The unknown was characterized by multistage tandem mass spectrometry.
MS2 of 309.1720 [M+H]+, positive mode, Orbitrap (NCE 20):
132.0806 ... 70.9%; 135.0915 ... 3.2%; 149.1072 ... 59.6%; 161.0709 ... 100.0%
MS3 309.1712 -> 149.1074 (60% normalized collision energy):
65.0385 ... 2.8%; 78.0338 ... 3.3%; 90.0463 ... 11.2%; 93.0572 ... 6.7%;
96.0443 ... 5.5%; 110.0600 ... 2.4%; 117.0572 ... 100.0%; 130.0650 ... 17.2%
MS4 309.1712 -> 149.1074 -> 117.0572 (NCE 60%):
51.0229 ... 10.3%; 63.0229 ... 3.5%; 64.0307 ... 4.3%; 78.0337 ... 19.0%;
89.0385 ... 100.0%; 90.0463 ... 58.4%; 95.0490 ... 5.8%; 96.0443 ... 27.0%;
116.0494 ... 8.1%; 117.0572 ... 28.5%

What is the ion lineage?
C18H21N4O+ -(C9H8N2O)-> C9H13N2+ -(CH6N)-> C8H7N+
{"formula": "C18H20N4O", "smiles": "O=C(Nc1ccc2c(n1)CCC2)NC(c1ccccn1)C1CC1"}
